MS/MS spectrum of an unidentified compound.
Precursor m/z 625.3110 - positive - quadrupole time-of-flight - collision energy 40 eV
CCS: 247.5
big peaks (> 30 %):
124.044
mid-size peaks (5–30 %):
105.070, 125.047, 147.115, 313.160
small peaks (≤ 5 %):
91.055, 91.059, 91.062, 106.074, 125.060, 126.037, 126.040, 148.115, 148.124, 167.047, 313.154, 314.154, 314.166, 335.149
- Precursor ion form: [2M+H]+
- Formula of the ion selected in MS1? C30H49N4O6S2+
- Note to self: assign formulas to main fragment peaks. 147.115 C11H15+, 124.044 C3H10NO2S+, 105.070 C8H9+
- What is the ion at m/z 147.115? C11H15+
- Give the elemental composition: C15H24N2O3S
- how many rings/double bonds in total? 5
- Functional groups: urea; benzene ring
- Elucidated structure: CC(C)CC(NC(=O)NCCS(C)(=O)=O)c1ccccc1
